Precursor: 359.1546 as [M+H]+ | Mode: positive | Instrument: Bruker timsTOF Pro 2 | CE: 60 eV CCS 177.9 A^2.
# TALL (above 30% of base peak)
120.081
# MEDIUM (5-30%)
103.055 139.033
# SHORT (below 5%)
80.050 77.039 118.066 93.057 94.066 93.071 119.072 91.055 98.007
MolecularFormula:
C18H22N4O2S
To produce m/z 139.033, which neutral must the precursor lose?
C12H16N2O2
Is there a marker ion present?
91.055 = benzyl/tropylium, 77.039 = phenyl
Top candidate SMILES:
CCC(=O)Nc1ccc(C(C)NC(=O)C(C)Sc2ncccn2)cc1
